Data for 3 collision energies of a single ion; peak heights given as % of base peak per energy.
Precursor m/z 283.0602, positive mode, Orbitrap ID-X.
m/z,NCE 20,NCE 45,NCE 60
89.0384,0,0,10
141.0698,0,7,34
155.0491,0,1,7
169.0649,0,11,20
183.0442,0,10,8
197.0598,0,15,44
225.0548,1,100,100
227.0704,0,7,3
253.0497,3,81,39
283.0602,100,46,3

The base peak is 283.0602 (C16H11O5+) when the collision energy is low and 225.0548 (C14H9O3+) when it is high.
Adduct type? [M+H]+
Chemical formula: C16H10O5
What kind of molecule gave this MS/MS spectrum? Phenylpropanoids and polyketides / Isoflavonoids
Which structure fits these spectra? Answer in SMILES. c12cc(O)ccc1c(=O)c(-c1ccc3c(c1)OCO3)co2
Compound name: Pseudobaptigenin
